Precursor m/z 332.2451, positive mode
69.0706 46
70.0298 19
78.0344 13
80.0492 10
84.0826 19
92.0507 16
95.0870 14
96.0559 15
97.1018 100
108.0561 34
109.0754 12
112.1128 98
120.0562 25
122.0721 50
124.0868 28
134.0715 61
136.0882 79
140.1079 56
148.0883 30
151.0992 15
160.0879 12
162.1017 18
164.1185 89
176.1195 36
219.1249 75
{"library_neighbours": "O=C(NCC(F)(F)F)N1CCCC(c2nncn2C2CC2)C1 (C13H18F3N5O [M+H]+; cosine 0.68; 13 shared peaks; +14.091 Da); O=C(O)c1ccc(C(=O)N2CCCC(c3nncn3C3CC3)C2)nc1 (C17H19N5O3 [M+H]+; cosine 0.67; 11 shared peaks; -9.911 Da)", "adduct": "[M+H]+", "formula": "C18H29N5O", "smiles": "CC1CCCC(C)N1C(=O)N1CCCC(c2nncn2C2CC2)C1", "instrument": "Bruker timsTOF Pro 2", "collision_energy": "60 eV", "ccs": "182.3"}
